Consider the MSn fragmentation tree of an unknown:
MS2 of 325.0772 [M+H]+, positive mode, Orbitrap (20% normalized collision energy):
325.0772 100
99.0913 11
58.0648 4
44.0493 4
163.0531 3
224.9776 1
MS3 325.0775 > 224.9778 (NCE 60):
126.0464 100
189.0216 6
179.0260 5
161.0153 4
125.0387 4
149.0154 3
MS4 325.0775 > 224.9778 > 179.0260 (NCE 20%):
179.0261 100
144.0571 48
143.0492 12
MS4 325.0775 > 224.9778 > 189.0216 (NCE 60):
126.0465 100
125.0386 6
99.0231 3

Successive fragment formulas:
C15H18ClN2O2S+ -(C5H12N2)-> C10H6ClO2S+
Which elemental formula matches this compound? C15H17ClN2O2S
Which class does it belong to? Benzenoids > Naphthalenes > Naphthalene sulfonic acids and derivatives
2D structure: O=S(=O)(c1cccc2c(Cl)cccc12)N1CCCNCC1
Library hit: ML-9 free base
